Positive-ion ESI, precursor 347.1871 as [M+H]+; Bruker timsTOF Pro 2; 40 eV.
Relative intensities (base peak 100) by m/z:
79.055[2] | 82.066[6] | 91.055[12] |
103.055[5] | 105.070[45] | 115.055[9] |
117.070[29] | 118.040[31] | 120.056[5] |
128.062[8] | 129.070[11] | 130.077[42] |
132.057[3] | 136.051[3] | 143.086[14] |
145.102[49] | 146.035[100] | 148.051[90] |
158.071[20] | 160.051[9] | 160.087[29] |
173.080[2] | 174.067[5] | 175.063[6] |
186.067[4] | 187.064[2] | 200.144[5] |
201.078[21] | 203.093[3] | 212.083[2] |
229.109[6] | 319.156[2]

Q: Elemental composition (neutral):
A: C21H22N4O
Q: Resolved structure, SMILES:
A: C1CC1N(C(=O)c1cnc2[nH]ncc2c1)C1CC(c2ccccc2C)C1
Q: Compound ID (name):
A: N-cyclopropyl-N-[3-(2-methylphenyl)cyclobutyl]-1H-pyrazolo[3,4-b]pyridine-5-carboxamide
